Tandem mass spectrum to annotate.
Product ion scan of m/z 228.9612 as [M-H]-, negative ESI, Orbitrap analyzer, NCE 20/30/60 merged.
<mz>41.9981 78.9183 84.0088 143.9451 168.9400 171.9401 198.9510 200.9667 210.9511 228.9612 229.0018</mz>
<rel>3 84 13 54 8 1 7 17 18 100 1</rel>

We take [M-H]-, so the intact neutral weighs 228.9612 + 1.0073 = 229.9685 Da.
Elemental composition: C7H7BrN2O2, -2.7 ppm, RDBE 5.
Assigned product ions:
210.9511 C7H4BrN2O-, loss of water (H2O)
200.9667 C6H6BrN2O-, loss of carbon monoxide (CO)
198.9510 C6H4BrN2O-, loss of formaldehyde (CH2O)
168.9400 C5H2BrN2-, loss of C2H4O2
143.9451 C4H3BrN-, loss of C3H3NO2
84.0088 C3H2NO2-, loss of C4H4BrN
78.9183 Br-, loss of C7H6N2O2; bromide
41.9981 CNO-, loss of C6H6BrNO; cyanate
Fragment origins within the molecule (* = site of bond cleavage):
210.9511 *C1CNC(=O)c2cc(Br)cn21
198.9510 *CNC(=O)c1cc(Br)cn1*
143.9451 *c1cc(Br)cn1*
84.0088 *C(=O)NCC(*)O
Superclass/class: Carboxylic acids and derivatives
Confirmed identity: Mukanadin C, C7H7BrN2O2, O=C1NCC(O)n2cc(Br)cc21
